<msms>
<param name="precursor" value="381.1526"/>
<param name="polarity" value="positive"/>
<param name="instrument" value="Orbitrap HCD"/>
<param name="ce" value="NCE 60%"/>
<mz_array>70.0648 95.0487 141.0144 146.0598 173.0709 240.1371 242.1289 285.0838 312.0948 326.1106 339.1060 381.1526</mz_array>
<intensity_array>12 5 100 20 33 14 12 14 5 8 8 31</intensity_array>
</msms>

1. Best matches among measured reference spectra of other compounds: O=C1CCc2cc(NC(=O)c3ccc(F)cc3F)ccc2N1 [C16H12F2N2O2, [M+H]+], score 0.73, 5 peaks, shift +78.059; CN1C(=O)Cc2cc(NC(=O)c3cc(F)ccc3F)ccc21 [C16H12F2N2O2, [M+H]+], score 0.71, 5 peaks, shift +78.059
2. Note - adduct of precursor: [M+H]+
3. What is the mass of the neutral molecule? 380.1449
4. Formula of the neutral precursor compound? C21H18F2N4O
5. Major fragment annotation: 339.1060 C18H13F2N4O+; 312.0948 C17H12F2N3O+; 141.0144 C7H3F2O+; 70.0648 C4H8N+
6. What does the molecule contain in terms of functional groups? amide, benzene ring, pyrrolidine, aryl fluoride
7. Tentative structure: O=C(Nc1ccc(-c2ccc(N3CCCC3)nn2)cc1)c1ccc(F)cc1F
